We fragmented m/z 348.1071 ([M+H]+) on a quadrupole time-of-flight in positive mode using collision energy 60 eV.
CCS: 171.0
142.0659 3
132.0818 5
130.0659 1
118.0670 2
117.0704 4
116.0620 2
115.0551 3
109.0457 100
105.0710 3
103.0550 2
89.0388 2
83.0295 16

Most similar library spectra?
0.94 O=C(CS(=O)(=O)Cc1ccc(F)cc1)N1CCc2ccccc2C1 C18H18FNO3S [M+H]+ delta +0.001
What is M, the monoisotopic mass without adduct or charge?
347.0991
Which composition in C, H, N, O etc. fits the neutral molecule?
C18H18FNO3S
Anyone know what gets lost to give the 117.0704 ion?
C9H10FNO3S
Telltale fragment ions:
109.0457 = fluorobenzyl
Substructure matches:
amide; sulfone; benzene ring; aryl fluoride
Top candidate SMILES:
O=C(CS(=O)(=O)Cc1ccccc1F)N1CCc2ccccc2C1
